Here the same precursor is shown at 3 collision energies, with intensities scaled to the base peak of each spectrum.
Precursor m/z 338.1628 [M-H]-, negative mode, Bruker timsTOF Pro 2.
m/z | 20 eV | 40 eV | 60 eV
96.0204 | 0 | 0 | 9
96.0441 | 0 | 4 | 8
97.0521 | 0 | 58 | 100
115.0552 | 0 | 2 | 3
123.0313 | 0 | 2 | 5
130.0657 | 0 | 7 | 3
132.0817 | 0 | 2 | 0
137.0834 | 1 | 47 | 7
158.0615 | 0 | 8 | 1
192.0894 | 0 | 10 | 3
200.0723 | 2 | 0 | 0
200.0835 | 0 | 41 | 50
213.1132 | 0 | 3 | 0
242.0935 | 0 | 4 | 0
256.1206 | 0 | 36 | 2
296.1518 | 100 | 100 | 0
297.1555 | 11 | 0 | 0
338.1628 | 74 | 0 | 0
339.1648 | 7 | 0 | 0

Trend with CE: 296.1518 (C16H18N5O-) dominant early, 97.0521 (C3H5N4-) dominant late.
fragments	296.1518 C16H18N5O-, 256.1206 C13H14N5O-, 137.0834 C6H9N4-, 97.0521 C3H5N4-
formula	C18H21N5O2
smiles	CC(=O)N1Cc2ccccc2CC1C(=O)Nc1nnc(C)n1C1CC1
